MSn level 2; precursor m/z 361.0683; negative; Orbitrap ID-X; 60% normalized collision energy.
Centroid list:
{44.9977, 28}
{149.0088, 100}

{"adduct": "[M+Cl]-", "neutral_mass": "326.0991", "formula": "C14H13F3N4O2", "groups": "amide; pyridine; trifluoromethyl", "smiles": "FC(F)(F)c1ccc(=O)n(C(C)C(=O)NCc2ccncc2)n1"}
